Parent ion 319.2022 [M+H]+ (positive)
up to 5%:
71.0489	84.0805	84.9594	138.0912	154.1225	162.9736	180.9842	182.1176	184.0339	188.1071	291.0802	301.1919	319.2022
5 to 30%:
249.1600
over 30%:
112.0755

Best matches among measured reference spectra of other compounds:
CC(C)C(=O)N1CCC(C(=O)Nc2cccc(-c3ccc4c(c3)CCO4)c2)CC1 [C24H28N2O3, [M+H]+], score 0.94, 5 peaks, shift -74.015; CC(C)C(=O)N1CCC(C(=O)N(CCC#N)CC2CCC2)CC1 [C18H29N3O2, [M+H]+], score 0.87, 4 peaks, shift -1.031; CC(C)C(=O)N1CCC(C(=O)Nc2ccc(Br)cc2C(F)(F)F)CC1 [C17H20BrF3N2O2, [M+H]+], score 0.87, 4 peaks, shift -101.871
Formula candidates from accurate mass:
C15H27FN2O4 (-1.8 ppm), C18H26N2O3 (+1.8 ppm), C8H24F2N8O3 (+3.1 ppm), C17H31ClO3 (-3.9 ppm); 8 CHNOPSFCl formulas within 5 ppm
Assigned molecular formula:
C18H26N2O3
Main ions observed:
249.1600 C14H21N2O2+; 112.0755 C6H10NO+; 84.0805 C5H10N+
Motif-indicating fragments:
84.0805 = tetrahydropyridinium (piperidine type)
Any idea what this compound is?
1-butanoyl-N-(4-ethoxyphenyl)piperidine-4-carboxamide
Give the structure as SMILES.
CCCC(=O)N1CCC(C(=O)Nc2ccc(OCC)cc2)CC1
MS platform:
Orbitrap ID-X
Which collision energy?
NCE 30
